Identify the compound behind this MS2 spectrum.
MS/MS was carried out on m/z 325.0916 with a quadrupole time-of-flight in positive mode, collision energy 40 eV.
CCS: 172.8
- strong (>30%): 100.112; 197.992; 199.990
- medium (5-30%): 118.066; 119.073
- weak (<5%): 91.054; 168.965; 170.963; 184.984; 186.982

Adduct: [M+H]+
Formula: C15H21BrN2O
Smiles: Cc1cc(NCC(=O)N2CCCCCC2)ccc1Br
